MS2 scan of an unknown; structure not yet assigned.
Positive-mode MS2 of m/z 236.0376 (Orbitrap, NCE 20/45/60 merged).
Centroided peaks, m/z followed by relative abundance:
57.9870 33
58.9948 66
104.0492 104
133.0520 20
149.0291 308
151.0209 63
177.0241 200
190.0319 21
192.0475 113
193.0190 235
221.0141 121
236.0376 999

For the [M+H]+ case the neutral comes to 236.0376 - 1.0073 = 235.0303 Da.
Within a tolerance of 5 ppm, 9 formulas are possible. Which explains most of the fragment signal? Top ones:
C11H9NO3S 0.0 ppm, 100%
C5H8F3NO6 -0.2 ppm, 54%
C9H11F2NS2 +1.0 ppm, 49%
C8H10FNO4S -4.8 ppm, 46%
Most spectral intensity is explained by C11H9NO3S; it sits at 0.0 ppm with RDBE 8.
Peak-by-peak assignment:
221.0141 C10H7NO3S+, loss of a methyl radical (CH3)
193.0190 C9H7NO2S+, loss of C2H3O
192.0475 C10H10NOS+, loss of carbon dioxide (CO2)
177.0241 C9H7NOS+, loss of C2H3O2
149.0291 C8H7NS+, loss of C3H3O3
Substructure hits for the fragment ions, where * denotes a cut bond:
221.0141 *Oc1ccc(-c2ncc(C(=O)O)s2)cc1
192.0475 *c1cnc(-c2ccc(OC)cc2)s1
177.0241 *Oc1ccc(-c2ncc(*)s2)cc1
These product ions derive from COc1ccc(-c2ncc(C(=O)O)s2)cc1, molecular formula C11H9NO3S.
